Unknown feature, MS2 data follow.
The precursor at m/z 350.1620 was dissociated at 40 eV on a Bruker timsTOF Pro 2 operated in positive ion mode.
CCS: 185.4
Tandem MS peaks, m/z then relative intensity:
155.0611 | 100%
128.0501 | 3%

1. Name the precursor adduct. [M+H]+
2. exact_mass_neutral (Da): 349.1539
3. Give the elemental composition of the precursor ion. C19H20N5O2+
4. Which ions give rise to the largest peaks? 155.0611 C10H7N2+
5. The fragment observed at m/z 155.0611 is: C10H7N2+
6. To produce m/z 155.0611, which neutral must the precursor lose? C9H13N3O2
7. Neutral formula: C19H19N5O2
8. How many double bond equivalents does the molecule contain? 13
9. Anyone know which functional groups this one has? tertiary amine; nitrile; pyridine; pyrrolidine
10. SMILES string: Cc1nnc(C23COCC2CN(Cc2cn4ccccc4c2C#N)C3)o1
